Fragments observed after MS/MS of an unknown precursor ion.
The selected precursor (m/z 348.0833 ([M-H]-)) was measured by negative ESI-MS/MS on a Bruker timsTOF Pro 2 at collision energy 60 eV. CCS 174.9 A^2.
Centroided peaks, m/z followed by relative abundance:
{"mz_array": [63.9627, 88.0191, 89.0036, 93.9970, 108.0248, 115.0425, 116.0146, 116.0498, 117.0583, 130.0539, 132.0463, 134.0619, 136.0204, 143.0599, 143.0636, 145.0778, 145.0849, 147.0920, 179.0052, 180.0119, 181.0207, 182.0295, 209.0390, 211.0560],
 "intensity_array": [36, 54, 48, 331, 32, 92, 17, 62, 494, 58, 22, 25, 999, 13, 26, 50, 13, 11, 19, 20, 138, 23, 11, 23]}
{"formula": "C16H16FN3O3S", "smiles": "c1cc(S(=O)(=O)NC)cc2c1CCN2C(=O)Cc1ncccc1F", "name": "1-[2-(3-fluoropyridin-2-yl)acetyl]-N-methyl-2,3-dihydro-1H-indole-6-sulfonamide"}
